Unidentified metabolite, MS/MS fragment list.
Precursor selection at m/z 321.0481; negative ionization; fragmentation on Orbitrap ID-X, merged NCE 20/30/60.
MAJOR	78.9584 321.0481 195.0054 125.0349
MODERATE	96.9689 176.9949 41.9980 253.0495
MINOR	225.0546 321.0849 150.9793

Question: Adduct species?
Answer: [M-H]-
Question: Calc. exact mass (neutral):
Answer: 322.0566
Question: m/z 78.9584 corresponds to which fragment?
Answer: O3P-
Question: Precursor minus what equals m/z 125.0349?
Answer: C5H9O6P
Question: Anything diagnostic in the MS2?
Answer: 96.9689 = dihydrogen phosphate, 78.9584 = metaphosphate, 41.9980 = cyanate
Question: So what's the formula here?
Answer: C10H15N2O8P
Question: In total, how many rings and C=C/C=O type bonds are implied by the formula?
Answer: 5
Question: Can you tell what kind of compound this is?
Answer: Pyrimidine nucleotides
Question: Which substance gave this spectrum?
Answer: 5'-Thymidylic acid
Question: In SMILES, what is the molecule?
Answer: Cc1cn(C2CC(O)C(COP(=O)(O)O)O2)c(=O)[nH]c1=O
